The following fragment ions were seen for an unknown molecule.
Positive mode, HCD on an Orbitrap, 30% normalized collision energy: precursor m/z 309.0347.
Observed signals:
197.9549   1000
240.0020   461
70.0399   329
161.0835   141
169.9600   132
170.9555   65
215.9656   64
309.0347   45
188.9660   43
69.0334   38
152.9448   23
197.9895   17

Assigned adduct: [M+H]+. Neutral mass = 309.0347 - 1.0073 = 308.0274 Da.
Elemental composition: C12H13BrN4O, +0.5 ppm, RDBE 8.
Observed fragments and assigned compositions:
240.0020 C10H11BrNO+, loss of C2H3N3
197.9549 C7H5BrNO+, loss of C5H9N3
169.9600 C6H5BrN+, loss of C6H9N3O
161.0835 C10H11NO+, loss of C2H3BrN3
70.0399 C2H4N3+, loss of C10H10BrNO
69.0334 C4H5O+, loss of C8H9BrN4
The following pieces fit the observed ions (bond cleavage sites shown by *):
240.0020 *C(C)CC(=O)Nc1ccc(Br)cc1
197.9549 *C(=O)Nc1ccc(Br)cc1
169.9600 *Nc1ccc(Br)cc1
161.0835 *c1ccc(NC(=O)CC(*)C)cc1
It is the C12H13BrN4O compound drawn as CC(CC(=O)Nc1ccc(Br)cc1)n1cncn1.
